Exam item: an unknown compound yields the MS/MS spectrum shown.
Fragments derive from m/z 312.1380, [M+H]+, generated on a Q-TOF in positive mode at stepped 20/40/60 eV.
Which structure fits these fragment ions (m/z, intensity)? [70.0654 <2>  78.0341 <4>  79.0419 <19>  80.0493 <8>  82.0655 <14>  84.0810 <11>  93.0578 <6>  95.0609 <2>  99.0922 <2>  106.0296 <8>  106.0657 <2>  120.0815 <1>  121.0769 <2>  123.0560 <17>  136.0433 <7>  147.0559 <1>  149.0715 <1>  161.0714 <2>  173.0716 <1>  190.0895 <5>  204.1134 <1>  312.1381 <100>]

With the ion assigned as [M+H]+, the free molecule has mass 312.1380 - 1.0073 = 311.1307.
Formula: C14H21N3O3S, +1.2 ppm, RDBE 6 (one of 35 candidates at 10 ppm).
Proposed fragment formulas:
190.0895 C8H16NO2S+, loss of C6H6N2O
136.0433 C4H10NO2S+, loss of C10H12N2O
123.0560 C6H7N2O+, loss of C8H15NO2S
106.0296 C6H4NO+, loss of C8H18N2O2S
93.0578 C6H7N+, loss of C8H15N2O3S
84.0810 C5H10N+, loss of C9H12N2O3S; tetrahydropyridinium (piperidine type)
82.0655 C5H8N+, loss of C9H14N2O3S
80.0493 C5H6N+, loss of C9H16N2O3S
79.0419 C5H5N+, loss of C9H17N2O3S
Substructures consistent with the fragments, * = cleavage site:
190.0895 *C1CCN(S(=O)(=O)CCC)CC1
123.0560 *NC(=O)c1ccncc1
106.0296 *C(=O)c1ccncc1
84.0810 *C1CCN(*)CC1
Taken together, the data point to CCCS(=O)(=O)N1CCC(NC(=O)c2ccncc2)CC1 (C14H21N3O3S).
